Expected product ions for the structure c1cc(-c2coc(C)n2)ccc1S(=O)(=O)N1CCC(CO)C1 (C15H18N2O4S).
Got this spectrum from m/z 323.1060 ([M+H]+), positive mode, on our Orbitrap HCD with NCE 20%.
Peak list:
+++ (over 30%): m/z 84.080 [C5H10N+] / 100.075 [C5H10NO+] / 222.022 [C10H8NO3S+] / 323.106 [C15H19N2O4S+]
++ (5 to 30%): m/z 82.065 [C5H8N+] / 158.060 [C10H8NO+] / 174.055 / 176.070 / 186.066 / 251.049 [C11H11N2O3S+] / 305.096 [C15H17N2O3S+]
+ (up to 5%): m/z 56.049 [C3H6N+] / 83.073 [C5H9N+] / 135.044 / 254.095
